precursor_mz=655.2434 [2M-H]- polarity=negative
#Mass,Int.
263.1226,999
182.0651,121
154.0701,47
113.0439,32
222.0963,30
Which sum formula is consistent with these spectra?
C15H21FN2O3S
What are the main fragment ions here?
263.1226 C14H19N2OS-, 222.0963 C12H16NOS-, 154.0701 C8H12NS-
Any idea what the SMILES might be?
Cc1nc(CC(C)C)c(C(=O)N2CCC(CF)(C(=O)O)C2)s1
Instrument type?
Bruker timsTOF Pro 2
CE:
60 eV
CCS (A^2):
249.1
